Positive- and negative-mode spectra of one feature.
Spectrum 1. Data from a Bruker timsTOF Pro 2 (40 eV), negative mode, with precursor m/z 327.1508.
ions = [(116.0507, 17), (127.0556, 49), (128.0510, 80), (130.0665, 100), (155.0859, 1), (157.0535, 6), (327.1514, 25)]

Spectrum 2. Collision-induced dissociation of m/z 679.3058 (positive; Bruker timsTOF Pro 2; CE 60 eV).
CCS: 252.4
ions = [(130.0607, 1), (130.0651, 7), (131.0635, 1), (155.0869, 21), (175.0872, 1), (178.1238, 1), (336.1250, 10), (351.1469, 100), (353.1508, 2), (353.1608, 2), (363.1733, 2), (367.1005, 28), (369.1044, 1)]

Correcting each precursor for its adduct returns 328.1581 from 327.1508 as [M-H]-; 328.1583 from 679.3058 as [2M+Na]+.
{"formula": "C22H20N2O", "fragments": "from the [2M+Na]+ precursor, 351.1469 C22H20N2NaO+; 155.0869 C12H11+; 130.0651 C9H8N+", "smiles": "CC(NC(=O)Cc1c[nH]c2ccccc12)c1ccc2ccccc2c1", "name": "2-(1H-indol-3-yl)-N-[1-(naphthalen-2-yl)ethyl]acetamide"}
